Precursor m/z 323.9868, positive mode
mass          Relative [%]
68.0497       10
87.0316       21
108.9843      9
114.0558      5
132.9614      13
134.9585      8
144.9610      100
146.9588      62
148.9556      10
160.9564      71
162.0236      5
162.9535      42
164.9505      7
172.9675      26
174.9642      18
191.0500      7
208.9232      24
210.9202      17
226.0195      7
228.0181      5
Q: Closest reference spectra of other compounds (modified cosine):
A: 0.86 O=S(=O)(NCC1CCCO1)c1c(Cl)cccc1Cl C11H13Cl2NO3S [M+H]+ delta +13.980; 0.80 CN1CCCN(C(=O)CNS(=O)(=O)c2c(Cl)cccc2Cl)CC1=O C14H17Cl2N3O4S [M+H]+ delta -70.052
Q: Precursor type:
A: [M+H]+
Q: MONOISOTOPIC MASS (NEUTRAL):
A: 322.9786
Q: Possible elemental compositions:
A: C8H12Cl2FNO5S (-0.6 ppm), C11H11Cl2NO4S (+2.9 ppm), C14H7ClFNO3S (-7.4 ppm), C8H15Cl2NO4S2 (-7.5 ppm); 76 CHNOPSFCl formulas within 10 ppm
Q: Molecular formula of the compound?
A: C11H11Cl2NO4S
Q: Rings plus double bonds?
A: 6
Q: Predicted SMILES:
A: c1(S(=O)(=O)N2CCC(C(=O)O)C2)c(Cl)cccc1Cl
Q: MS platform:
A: Bruker timsTOF Pro 2
Q: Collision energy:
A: 40 eV
Q: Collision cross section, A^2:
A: 157.9
